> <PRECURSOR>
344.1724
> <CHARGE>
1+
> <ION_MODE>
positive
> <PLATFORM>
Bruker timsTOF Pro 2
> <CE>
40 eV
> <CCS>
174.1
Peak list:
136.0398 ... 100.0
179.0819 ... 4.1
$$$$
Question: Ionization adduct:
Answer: [M+H]+
Question: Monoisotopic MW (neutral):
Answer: 343.1644
Question: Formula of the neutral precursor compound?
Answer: C17H21N5O3
Question: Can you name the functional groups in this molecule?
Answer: amide; methoxy; pyridine; piperazine; pyrimidine
Question: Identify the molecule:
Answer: 3-[4-(4-methoxy-6-methylpyrimidin-2-yl)piperazine-1-carbonyl]-1-methyl-1,2-dihydropyridin-2-one
Question: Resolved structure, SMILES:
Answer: COc1cc(C)nc(N2CCN(C(=O)c3cccn(C)c3=O)CC2)n1
